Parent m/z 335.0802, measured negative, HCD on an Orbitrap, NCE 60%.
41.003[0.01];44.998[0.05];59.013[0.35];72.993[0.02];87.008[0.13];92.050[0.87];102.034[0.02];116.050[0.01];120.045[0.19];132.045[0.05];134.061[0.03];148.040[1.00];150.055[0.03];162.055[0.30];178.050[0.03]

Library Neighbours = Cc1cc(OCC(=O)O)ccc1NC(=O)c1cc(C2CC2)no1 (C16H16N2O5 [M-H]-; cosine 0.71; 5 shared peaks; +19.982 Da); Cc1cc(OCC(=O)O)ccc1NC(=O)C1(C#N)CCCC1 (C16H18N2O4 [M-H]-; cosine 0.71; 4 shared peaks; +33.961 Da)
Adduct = [M+Cl]-
Neutral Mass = 300.1110
Formula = C16H16N2O4
Precursor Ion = C16H16ClN2O4-
Rdbe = 10
Smiles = O=C(Nc1ccccc1)C(O)C(O)C(=O)Nc1ccccc1
